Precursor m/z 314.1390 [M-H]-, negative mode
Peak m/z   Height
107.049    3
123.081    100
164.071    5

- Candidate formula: C18H21NO4
- Assign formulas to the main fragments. 164.071 C9H10NO2-; 123.081 C8H11O-
- What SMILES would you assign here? CCOC(=O)c1ccc(NC(=O)CCc2ccc(CC)o2)cc1
- Which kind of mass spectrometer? Orbitrap ID-X
- Which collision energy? NCE 45%
